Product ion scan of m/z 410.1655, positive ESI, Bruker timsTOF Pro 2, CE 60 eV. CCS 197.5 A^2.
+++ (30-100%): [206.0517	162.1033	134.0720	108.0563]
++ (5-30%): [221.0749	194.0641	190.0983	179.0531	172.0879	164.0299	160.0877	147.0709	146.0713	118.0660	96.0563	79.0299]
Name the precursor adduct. [M+H]+. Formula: C21H23N5O2S. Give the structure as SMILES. COc1ccc(C)cc1-c1csc(NC(=O)C2CCN(c3ncccn3)CC2)n1.
